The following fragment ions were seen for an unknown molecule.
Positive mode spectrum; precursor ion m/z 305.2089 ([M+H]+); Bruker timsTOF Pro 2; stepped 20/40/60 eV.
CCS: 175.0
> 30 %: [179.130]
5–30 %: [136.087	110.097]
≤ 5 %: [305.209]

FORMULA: C15H24N6O
SMILES: CC(C)Cc1noc(CN2CCCC(Cn3cncn3)C2)n1
